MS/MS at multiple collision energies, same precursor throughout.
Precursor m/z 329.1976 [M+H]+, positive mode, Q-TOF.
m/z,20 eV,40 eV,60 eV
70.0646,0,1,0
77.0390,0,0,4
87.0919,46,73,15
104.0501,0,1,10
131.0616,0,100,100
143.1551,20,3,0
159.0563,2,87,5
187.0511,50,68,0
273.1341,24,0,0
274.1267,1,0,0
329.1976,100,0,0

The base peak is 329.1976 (C18H25N4O2+) when the collision energy is low and 131.0616 (C8H7N2+) when it is high.
Formula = C18H24N4O2
Smiles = CC(C)(C)N1CCN(C(=O)Cn2c(=O)cnc3ccccc32)CC1
